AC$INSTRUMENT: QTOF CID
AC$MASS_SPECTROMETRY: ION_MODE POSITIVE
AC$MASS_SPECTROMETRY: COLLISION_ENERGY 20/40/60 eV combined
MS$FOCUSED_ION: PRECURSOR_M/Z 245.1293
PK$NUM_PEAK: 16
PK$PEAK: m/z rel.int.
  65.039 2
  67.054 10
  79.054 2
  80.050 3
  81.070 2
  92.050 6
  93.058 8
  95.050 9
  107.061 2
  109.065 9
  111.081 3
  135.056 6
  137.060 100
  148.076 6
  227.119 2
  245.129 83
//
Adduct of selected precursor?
[M+H]+
Loss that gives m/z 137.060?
C6H8N2
Molecular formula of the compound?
C14H16N2O2
Functional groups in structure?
amide, pyridine, furan
Inferred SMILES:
Cc1oc(C)c(C(=O)NCc2cccnc2)c1C
